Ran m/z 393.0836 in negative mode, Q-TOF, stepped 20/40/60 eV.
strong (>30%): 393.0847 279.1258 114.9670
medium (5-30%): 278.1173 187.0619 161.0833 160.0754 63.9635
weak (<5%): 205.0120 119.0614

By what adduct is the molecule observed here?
[M-H]-
Which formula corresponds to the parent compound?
C17H16F2N4O3S
Candidate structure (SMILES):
Cc1[nH]c2ncnc(NC(=O)c3ccc(CS(=O)(=O)C(F)F)cc3)c2c1C
